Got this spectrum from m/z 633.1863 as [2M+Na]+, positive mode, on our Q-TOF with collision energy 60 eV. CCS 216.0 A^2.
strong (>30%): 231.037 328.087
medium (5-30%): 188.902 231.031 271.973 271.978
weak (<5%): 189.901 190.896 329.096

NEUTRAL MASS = 305.0987
FORMULA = C12H14F3N3O3
GROUPS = carboxylic acid; amide; pyrrolidine; pyrazole; trifluoromethyl
SMILES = CC(C(=O)N1CCCC1C(=O)O)n1ccc(C(F)(F)F)n1
NAME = 1-{2-[3-(trifluoromethyl)-1H-pyrazol-1-yl]propanoyl}pyrrolidine-2-carboxylic acid
